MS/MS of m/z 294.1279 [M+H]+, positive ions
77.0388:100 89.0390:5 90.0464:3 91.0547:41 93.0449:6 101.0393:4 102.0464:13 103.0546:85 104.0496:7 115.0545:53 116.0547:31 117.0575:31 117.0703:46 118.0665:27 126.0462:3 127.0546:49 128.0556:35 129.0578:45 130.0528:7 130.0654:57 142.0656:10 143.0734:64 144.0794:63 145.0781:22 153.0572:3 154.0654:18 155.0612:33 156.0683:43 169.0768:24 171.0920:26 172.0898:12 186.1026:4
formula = C14H19N3O2S
precursor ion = C14H20N3O2S+
fragments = 156.0683 C10H8N2+, 103.0546 C8H7+, 77.0388 C6H5+
diagnostic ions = 91.0547 = benzyl/tropylium; 77.0388 = phenyl
smiles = c1(C(C)NS(=O)(=O)CCC)cccc(-n2cccn2)c1
instrument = Bruker timsTOF Pro 2
collision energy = 60 eV
ccs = 162.8
